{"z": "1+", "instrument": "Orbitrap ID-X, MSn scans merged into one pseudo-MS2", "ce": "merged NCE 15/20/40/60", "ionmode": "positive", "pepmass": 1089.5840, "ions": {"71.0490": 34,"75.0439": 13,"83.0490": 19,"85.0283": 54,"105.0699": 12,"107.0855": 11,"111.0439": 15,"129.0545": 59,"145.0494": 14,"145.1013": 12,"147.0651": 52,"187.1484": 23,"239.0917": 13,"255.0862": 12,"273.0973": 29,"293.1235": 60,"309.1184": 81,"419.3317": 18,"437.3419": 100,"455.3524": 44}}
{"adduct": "[M+H]+", "formula": "C54H88O22", "smiles": "C1(O)C(OC2C(OC3CCC4(C)C(CCC5(C)C4C=CC46OCC7(CCC(C)(C)CC74)C(O)CC56C)C3(C)CO)OC(CO)C(O)C2OC2OC(CO)C(OC3OC(C)C(O)C(O)C3O)C(O)C2O)OC(C)C(O)C1O"}
